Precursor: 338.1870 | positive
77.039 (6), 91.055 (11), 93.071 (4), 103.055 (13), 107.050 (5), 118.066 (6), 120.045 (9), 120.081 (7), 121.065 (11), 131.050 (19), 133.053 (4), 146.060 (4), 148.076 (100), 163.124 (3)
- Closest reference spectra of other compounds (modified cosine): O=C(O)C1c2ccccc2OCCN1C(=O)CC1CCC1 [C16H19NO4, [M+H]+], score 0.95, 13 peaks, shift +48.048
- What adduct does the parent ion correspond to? [M+H]+
- Formula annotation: C20H23N3O2
- Can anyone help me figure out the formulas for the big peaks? 148.076 C9H10NO+, 131.050 C9H7O+, 103.055 C8H7+
- Any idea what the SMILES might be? O=C(C1NCCOc2ccccc21)N1CCC(c2ccncc2)CC1
- Annotated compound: 5-[4-(pyridin-4-yl)piperidine-1-carbonyl]-2,3,4,5-tetrahydro-1,4-benzoxazepine
- Which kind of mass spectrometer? Bruker timsTOF Pro 2
- Energy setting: 60 eV
- Collision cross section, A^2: 180.1
